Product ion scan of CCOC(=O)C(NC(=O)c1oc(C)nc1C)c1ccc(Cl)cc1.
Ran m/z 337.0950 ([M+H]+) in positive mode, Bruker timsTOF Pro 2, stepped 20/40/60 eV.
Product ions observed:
{"mz": [337.0961,263.0588,124.0398,140.0265,96.0451,98.0607,125.0157,309.0647,141.0654,113.0159,197.0370,221.0517,77.0394,82.0294,169.0441], "intensity": [100.0,44.6,27.3,26.3,12.0,10.2,9.8,7.7,4.9,4.6,4.1,4.0,4.0,3.5,3.1], "annotation": ["C16H18ClN2O4+","C13H12ClN2O2+","C6H6NO2+","C7H7ClN+","C5H6NO+","C5H8NO+","C7H6Cl+","C14H14ClN2O4+","C6H9N2O2+","C6H6Cl+","C10H10ClO2+","","C6H5+","C4H4NO+",""]}
